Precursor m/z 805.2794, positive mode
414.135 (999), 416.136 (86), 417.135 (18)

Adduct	[2M+Na]+
Neutral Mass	391.1453
Formula	C20H25NO5S
Fragments	414.135 C20H25NNaO5S+
Instrument	Bruker timsTOF Pro 2
Collision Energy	40 eV
Ccs	271.3
